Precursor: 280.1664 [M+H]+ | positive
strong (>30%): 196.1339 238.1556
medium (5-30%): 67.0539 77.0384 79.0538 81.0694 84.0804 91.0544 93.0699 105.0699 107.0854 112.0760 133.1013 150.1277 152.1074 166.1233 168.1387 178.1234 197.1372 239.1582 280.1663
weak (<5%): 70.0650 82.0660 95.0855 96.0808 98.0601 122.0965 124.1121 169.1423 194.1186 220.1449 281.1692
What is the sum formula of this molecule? C14H21N3O3
Assigned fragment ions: 238.1556 C12H20N3O2+; 196.1339 C11H18NO2+; 168.1387 C10H18NO+; 81.0694 C6H9+; 79.0538 C6H7+
Does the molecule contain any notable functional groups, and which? amide; piperidine
Which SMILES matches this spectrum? Cc1nc(C(=O)N2CCCC(C3CCOCC3)C2)no1
Which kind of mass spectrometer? Bruker timsTOF Pro 2
Which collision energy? stepped 20/40/60 eV
Collision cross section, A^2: 164.5
